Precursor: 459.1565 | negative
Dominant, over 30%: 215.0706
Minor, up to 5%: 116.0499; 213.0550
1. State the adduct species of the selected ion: [M-H]-
2. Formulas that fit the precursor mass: C26H24N2O6 (+0.7 ppm), C18H32Cl2F2N4OS (-0.9 ppm), C14H28N4O13 (-3.3 ppm), C19H35ClFO5PS (+4.9 ppm); 142 CHNOPSFCl formulas within 5 ppm
3. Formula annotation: C26H24N2O6
4. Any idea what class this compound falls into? Organic acids and derivatives > Carboxylic acids and derivatives
5. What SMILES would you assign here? Cc1c(OCC(=O)NC(Cc2c[nH]c3ccccc23)C(=O)O)ccc2c3c(c(=O)oc12)CCC3
6. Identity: EiM07-17170
7. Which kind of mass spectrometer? Orbitrap ID-X
8. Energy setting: NCE 60%
